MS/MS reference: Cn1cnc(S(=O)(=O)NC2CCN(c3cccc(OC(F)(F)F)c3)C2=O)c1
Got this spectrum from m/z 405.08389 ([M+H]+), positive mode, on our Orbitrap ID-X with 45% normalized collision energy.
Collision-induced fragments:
42.03385 165 [C2H4N+], 81.04470 38 [C4H5N2+], 83.06027 340 [C4H7N2+], 97.03961 29 [C4H5N2O+], 101.01675 212 [C3H5N2S+], 129.01169 820 [C4H5N2OS+], 145.00673 27 [C4H5N2O2S+], 147.02235 39 [C4H7N2O2S+], 163.01727 1000 [C4H7N2O3S+], 188.04901 263 [C6H10N3O2S+], 190.04758 249 [C8H7F3NO+], 216.06345 32 [C10H9F3NO+], 259.06937 106 [C11H10F3N2O2+]
